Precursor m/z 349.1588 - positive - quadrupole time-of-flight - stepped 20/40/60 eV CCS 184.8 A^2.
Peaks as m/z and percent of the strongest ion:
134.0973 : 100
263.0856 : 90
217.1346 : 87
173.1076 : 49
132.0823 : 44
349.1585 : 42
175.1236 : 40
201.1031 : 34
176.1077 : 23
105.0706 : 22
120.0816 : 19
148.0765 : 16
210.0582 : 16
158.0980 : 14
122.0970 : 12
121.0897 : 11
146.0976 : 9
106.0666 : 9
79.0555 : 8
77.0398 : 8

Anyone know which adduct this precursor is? [M+H]+
Anyone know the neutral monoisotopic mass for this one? 348.1508
Precursor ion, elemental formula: C18H25N2O3S+
What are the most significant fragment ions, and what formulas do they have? 263.0856 C13H15N2O2S+; 217.1346 C13H17N2O+; 201.1031 C12H13N2O+; 176.1077 C11H14NO+; 175.1236 C11H15N2+; 173.1076 C11H13N2+; 134.0973 C9H12N+; 132.0823 C9H10N+
Fragment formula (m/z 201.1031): C12H13N2O+
Q: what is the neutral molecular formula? C18H24N2O3S
What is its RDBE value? 8
Structure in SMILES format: Cc1cccc(N(CCC#N)C(=O)CS(=O)(=O)C2CCCC2)c1C
